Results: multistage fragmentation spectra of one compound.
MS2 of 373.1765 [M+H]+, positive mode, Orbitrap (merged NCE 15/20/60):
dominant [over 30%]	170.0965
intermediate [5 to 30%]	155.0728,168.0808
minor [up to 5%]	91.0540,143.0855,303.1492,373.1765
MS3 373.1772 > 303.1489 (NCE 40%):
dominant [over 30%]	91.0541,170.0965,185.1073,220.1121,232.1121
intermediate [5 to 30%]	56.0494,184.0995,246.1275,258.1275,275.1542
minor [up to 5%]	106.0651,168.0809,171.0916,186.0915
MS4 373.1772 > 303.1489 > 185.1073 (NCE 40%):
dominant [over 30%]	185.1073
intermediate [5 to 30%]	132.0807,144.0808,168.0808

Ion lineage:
C21H21N6O+ -(CH2N4)-> C20H19N2O+ -(C8H6O)-> C12H13N2+
Molecular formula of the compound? C21H20N6O. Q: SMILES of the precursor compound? O=C(NC1CCCc2c1[nH]c1ccccc21)C(c1ccccc1)n1cnnn1.
